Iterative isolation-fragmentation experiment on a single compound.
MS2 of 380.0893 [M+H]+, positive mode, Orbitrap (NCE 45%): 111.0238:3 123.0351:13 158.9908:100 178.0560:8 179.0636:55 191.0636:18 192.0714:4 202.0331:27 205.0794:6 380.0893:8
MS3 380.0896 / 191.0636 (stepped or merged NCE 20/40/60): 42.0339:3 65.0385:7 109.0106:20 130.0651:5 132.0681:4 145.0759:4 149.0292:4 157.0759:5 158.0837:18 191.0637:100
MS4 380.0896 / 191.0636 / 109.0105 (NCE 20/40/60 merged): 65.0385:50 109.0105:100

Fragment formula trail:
C17H19FN3O2S2+, minus C7H8FNO2S gives C10H11N2S+
What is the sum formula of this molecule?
C17H18FN3O2S2
Annotation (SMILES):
c1ccc(F)c(S(=O)(=O)NCCn2nc(C)c(-c3cccs3)c2C)c1
